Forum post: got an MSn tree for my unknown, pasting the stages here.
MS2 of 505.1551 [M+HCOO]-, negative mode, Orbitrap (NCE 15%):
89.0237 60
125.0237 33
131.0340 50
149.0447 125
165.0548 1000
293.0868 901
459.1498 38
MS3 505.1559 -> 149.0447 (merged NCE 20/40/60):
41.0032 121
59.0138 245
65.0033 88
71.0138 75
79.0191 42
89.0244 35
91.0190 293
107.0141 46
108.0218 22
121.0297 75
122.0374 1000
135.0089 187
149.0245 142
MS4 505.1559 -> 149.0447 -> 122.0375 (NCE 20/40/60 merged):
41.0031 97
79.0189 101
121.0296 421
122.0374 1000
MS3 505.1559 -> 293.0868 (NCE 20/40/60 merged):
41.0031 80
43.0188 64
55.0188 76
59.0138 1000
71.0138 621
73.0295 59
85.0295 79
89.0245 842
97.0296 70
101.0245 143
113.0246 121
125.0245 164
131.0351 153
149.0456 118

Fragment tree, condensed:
C21H29O14- -(C16H20O9)-> C5H9O5-
C21H29O14- -(C10H12O5)-> C11H17O9-
Which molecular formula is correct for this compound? C20H28O12. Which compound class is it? Organooxygen compounds. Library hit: Paeonolide. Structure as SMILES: COc1ccc(C(C)=O)c(OC2OC(COC3OCC(O)C(O)C3O)C(O)C(O)C2O)c1.
